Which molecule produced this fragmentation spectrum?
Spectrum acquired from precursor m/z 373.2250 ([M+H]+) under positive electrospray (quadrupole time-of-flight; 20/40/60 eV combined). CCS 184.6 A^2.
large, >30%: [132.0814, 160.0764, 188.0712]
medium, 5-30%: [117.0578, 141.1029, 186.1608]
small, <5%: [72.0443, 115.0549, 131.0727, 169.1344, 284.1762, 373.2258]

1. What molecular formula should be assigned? C20H28N4O3
2. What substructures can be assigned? amide; lactam; urea; benzene ring; piperazine
3. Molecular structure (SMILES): CN(C)C(=O)N1CCN(C(=O)CN2C(=O)CCc3ccccc32)C(C)(C)C1
